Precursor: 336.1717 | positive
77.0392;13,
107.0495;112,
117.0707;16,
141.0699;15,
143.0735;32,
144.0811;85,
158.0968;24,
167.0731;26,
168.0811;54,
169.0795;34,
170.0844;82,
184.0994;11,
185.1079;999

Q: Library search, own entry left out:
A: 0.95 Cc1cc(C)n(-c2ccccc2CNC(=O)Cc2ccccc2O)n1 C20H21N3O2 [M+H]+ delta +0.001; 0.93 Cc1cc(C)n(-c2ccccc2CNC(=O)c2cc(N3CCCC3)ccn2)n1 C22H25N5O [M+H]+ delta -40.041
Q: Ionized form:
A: [M+H]+
Q: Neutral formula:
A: C20H21N3O2
Q: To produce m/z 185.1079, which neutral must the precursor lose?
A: C8H9NO2
Q: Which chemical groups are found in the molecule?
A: amide; phenol; benzene ring; pyrazole
Q: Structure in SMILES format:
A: Cc1cc(C)n(-c2ccccc2CNC(=O)Cc2cccc(O)c2)n1
Q: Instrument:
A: Bruker timsTOF Pro 2
Q: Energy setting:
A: 40 eV
Q: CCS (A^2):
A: 181.6
